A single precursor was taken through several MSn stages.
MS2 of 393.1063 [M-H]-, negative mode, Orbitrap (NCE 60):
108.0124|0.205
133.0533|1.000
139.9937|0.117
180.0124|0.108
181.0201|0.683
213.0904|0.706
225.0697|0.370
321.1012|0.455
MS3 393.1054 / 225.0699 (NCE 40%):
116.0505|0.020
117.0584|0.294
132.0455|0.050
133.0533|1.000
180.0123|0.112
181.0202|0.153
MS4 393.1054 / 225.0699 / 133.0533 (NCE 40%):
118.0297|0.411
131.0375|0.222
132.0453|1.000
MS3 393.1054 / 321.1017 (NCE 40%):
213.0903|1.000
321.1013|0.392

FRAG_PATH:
C17H21N4O3S2-, minus C7H8N2OS gives C10H13N2O2S-
Formula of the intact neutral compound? C17H22N4O3S2. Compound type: Organoheterocyclic compounds > Pyrrolidines > Phenylpyrrolidines. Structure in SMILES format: Cc1cnc(NC(=O)c2cc(S(=O)(=O)N(C)C)ccc2N2CCCC2)s1.
